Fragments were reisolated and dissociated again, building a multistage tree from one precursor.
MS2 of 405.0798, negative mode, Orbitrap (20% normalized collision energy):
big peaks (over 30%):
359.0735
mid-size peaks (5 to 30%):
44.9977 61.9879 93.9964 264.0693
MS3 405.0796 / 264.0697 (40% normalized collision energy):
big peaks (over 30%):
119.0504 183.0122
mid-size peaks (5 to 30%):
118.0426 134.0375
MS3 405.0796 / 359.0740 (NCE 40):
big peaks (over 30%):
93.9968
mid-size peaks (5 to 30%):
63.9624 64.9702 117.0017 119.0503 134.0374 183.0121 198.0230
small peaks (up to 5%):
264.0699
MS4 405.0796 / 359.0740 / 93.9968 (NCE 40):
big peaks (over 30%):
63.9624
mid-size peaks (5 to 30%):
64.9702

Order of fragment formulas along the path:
C15H21N2O7S2-, minus C2H7NO4S gives C13H14NO3S-
C15H21N2O7S2-, minus CH2O2 gives C14H19N2O5S2-, minus C13H15NO3S gives CH4NO2S-
{"adduct": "[M+HCOO]-", "formula": "C14H20N2O5S2", "smiles": "CNS(=O)(=O)C1CCN(S(=O)(=O)c2cccc3c2OCC3)CC1"}
